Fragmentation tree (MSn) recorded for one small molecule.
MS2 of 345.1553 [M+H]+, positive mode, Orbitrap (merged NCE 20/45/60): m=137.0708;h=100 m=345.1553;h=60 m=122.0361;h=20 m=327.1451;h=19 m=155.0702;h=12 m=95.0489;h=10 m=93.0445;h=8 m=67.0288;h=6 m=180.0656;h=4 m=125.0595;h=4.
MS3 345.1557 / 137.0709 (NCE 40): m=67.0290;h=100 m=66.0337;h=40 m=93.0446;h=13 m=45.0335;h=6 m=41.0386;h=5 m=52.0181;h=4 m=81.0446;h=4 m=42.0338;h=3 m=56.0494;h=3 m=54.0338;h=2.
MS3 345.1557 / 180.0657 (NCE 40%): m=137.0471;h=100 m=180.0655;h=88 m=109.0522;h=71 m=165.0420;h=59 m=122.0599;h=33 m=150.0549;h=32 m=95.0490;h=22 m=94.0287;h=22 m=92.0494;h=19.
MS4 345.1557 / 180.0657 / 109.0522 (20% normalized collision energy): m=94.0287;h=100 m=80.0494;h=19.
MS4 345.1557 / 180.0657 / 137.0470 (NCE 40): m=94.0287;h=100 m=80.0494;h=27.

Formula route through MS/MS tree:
C17H21N4O4+, minus C8H11N3O gives C9H10NO3+, minus C3H3O2 gives C6H7NO+
C17H21N4O4+, minus C8H11N3O gives C9H10NO3+, minus C2H3O gives C7H7NO2+
What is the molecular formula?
C17H20N4O4
Annotation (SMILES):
COc1cc(NC(=O)c2cc(N3CCOCC3)ncn2)cc(OC)c1
